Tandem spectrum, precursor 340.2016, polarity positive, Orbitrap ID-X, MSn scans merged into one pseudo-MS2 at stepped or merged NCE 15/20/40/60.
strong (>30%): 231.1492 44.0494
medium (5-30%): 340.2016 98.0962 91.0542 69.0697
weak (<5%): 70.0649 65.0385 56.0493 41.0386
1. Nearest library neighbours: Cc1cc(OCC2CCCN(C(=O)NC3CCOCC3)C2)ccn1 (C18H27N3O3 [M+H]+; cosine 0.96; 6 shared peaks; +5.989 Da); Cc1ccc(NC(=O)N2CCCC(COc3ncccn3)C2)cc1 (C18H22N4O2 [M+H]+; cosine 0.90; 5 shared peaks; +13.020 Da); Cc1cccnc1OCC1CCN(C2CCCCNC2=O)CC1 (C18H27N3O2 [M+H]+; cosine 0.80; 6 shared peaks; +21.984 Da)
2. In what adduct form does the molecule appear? [M+H]+
3. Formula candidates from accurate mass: C10H23F2N9O2 (+0.1 ppm), C20H25N3O2 (-1.0 ppm), C15H26ClN7 (+1.5 ppm), C13H30FN5S2 (+4.9 ppm); 14 CHNOPSFCl formulas within 5 ppm
4. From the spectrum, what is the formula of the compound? C20H25N3O2
5. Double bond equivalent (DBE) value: 10
6. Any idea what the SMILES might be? Cc1cccc(OCC2CCCN(C(=O)NCc3ccccc3)C2)n1
